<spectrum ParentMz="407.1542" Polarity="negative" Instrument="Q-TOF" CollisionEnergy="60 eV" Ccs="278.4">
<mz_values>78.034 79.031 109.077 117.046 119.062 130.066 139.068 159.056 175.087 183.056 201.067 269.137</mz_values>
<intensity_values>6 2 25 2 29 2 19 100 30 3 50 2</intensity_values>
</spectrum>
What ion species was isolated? [M+HCOO]-. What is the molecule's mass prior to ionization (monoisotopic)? 362.1554. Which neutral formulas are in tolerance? C18H20F2N4O2 (+1.6 ppm), C10H19FN10O4 (-4.1 ppm), C15H26F4O3S (+5.8 ppm), C11H26N2O11 (+6.5 ppm); 79 CHNOPSFCl formulas within 10 ppm. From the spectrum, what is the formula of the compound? C18H20F2N4O2. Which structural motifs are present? amide; lactam; benzene ring; pyrazole. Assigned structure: FC(F)n1nc(C)c(CC(=O)Nc2ccc3c(c2)CCCC(=O)N3)c1C.
